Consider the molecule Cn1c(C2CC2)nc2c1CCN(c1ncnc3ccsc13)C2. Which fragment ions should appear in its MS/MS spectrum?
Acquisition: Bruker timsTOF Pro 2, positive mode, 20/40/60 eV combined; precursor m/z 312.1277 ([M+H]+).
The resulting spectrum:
133.0766 3 C8H9N2+
134.0843 5 C8H10N2+
135.0019 32 C6H3N2S+
149.1081 53 C9H13N2+
161.1078 3 C10H13N2+
164.0287 90 C7H6N3S+
312.1282 100 C16H18N5S+
